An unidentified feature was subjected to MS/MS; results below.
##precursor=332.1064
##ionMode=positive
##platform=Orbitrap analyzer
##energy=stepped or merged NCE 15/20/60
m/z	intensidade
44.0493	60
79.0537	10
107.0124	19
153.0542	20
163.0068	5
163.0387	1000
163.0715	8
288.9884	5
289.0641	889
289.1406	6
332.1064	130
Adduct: [M+H]+
Neutral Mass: 331.0991
Precursor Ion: C16H18N3O3S+
Fragments: 289.0641 C14H13N2O3S+, 163.0387 C9H7O3+, 44.0493 C2H6N+
Formula: C16H17N3O3S
Rdbe: 10
Groups: amide; tertiary amine; benzene ring; thiazole
Smiles: C1CN(C)Cc2sc(NC(=O)c3ccc4c(c3)OCCO4)nc21
